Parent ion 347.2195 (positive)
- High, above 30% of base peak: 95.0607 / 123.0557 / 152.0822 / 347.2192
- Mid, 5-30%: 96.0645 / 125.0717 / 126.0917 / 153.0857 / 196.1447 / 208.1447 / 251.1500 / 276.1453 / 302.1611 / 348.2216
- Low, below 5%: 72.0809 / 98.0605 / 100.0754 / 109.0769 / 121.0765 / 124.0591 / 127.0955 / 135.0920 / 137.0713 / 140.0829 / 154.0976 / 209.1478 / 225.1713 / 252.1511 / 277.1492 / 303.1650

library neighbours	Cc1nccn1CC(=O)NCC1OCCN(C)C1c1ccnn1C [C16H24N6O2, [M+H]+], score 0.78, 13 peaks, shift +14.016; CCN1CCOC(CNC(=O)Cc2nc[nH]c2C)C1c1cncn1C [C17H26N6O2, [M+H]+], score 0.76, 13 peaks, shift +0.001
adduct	[M+H]+
formula	C17H26N6O2
rdbe	8
smiles	CCN1CCOC(CNC(=O)Cc2nc[nH]c2C)C1c1ccnn1C
instrument	Bruker timsTOF Pro 2
collision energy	stepped 20/40/60 eV
ccs	179.8
